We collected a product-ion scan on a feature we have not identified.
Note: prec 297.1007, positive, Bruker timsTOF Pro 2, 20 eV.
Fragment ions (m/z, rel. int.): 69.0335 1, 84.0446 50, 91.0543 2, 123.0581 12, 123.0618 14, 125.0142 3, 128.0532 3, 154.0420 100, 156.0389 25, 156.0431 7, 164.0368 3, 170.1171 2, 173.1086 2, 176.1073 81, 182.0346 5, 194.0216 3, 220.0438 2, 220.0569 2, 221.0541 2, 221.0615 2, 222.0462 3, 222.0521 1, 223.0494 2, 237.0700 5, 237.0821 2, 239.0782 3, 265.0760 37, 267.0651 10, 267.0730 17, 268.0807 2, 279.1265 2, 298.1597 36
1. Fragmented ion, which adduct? [M+H]+
2. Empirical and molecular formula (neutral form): C14H17ClN2O3
3. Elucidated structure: COC(CNC(=O)C1CCC(=O)N1)c1cccc(Cl)c1
